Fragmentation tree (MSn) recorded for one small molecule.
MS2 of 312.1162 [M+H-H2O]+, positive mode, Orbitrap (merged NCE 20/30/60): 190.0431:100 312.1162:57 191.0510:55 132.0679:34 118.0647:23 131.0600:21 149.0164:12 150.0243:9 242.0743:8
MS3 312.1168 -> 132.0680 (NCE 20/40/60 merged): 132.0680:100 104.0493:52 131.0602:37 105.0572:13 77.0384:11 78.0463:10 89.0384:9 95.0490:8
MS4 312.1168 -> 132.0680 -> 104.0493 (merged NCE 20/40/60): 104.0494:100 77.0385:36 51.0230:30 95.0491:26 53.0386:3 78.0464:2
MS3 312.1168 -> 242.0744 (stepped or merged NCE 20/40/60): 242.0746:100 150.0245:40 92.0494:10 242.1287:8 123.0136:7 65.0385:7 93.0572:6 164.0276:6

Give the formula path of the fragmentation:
C17H18N3OS+ -(C9H10NOS)-> C8H8N2+ -(CH2N)-> C7H6N+
{"formula": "C17H19N3O2S", "smiles": "Cc1ccc(C)c(OCC(=O)NNC(=S)Nc2ccccc2)c1"}
